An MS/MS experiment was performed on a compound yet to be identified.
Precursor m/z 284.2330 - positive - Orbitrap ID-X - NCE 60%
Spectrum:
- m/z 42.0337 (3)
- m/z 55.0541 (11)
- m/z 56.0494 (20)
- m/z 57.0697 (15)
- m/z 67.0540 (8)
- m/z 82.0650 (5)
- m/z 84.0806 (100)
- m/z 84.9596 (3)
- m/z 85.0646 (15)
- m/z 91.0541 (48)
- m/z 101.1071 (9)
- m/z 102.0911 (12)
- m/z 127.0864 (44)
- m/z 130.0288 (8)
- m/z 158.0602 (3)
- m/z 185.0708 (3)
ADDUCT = [M+H]+
FORMULA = C15H29N3O2
SMILES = N(CC1CCCO1)C(=O)NC1CCN(C(C)(C)C)CC1
